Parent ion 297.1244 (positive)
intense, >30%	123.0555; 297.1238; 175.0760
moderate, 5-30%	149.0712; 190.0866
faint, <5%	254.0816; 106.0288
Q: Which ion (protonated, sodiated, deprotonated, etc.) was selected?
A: [M+H]+
Q: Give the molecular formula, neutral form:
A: C17H16N2O3
Q: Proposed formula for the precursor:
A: C17H17N2O3+
Q: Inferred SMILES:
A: COc1cccc2cc(C(C)NC(=O)c3cccnc3)oc12
Q: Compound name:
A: N-[1-(7-methoxy-1-benzofuran-2-yl)ethyl]pyridine-3-carboxamide
Q: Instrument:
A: Bruker timsTOF Pro 2
Q: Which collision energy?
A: 20 eV
Q: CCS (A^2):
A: 173.7
